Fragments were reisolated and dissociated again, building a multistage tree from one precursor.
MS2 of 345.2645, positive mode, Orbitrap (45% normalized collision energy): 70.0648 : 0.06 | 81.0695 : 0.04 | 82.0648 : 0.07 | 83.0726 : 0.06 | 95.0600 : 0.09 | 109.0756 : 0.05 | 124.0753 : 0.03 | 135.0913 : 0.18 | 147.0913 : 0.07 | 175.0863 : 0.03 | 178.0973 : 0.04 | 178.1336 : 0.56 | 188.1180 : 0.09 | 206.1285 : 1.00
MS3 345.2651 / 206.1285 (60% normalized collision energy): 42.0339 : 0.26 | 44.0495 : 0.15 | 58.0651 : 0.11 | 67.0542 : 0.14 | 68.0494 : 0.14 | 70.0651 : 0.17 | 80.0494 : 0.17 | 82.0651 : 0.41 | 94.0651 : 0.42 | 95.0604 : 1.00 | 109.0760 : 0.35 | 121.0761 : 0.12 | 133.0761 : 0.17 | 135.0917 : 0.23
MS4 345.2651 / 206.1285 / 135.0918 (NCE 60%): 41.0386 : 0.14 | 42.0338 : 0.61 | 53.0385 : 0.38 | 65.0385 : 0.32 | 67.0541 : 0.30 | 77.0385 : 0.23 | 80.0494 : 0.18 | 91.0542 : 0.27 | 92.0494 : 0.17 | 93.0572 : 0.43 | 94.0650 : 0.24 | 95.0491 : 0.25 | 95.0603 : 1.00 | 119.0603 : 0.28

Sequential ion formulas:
C20H33N4O+, minus C9H17N gives C11H16N3O+, minus C3H5NO gives C8H11N2+
Precursor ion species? [M+H]+
Based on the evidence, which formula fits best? C20H32N4O
Best-matching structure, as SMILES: CN1CCC(C(=O)NCC2CCC3(CC2)CC3)C(c2ccnn2C)C1
